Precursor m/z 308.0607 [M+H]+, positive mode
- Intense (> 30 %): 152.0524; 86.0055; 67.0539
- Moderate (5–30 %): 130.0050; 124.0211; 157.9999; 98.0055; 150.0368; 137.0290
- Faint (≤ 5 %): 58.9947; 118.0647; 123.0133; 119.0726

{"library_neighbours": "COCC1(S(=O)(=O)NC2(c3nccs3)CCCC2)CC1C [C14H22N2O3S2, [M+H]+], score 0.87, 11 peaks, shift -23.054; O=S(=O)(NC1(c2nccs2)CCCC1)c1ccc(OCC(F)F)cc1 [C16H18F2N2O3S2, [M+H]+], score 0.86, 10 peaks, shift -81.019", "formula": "C14H14ClN3OS", "fragments": "152.0524 C8H10NS+; 150.0368 C8H8NS+; 137.0290 C7H7NS+; 124.0211 C6H6NS+; 98.0055 C4H4NS+; 86.0055 C3H4NS+; 67.0539 C5H7+", "groups": "amide, pyridine, thiazole, aryl chloride", "smiles": "O=C(NC1(c2nccs2)CCCC1)c1ncccc1Cl", "instrument": "Orbitrap ID-X", "collision_energy": "NCE 60"}
